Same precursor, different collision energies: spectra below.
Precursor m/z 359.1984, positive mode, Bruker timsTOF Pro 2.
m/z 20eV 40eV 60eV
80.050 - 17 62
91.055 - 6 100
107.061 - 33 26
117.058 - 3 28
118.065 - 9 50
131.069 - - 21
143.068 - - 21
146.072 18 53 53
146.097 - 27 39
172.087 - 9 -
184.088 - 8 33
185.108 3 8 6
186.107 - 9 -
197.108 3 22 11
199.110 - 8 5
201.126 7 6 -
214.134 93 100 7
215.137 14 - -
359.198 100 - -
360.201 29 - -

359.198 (C21H23N6+) is most intense at low collision energy but is overtaken by 91.055 (C7H7+) at high collision energy.
{"adduct": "[M+H]+", "fragments": "214.134 C13H16N3+, 197.108 C13H13N2+, 184.088 C11H10N3+, 146.072 C8H8N3+, 107.061 C6H7N2+, 91.055 C7H7+, 80.050 C5H6N+", "formula": "C21H22N6", "smiles": "CCc1c(NCc2ncnn2-c2ccccc2)cnn1-c1ccccc1C", "name": "5-ethyl-1-(2-methylphenyl)-N-[(1-phenyl-1H-1,2,4-triazol-5-yl)methyl]-1H-pyrazol-4-amine"}
